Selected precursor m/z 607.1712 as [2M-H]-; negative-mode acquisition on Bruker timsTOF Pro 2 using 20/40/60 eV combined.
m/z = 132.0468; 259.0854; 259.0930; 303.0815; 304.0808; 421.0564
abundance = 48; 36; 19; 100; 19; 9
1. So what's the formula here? C15H16N2O3S
2. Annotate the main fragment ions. 132.0468 C8H6NO-
3. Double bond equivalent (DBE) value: 9
4. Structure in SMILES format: CC(C)c1ncc(C(=O)Nc2ccc(CC(=O)O)cc2)s1
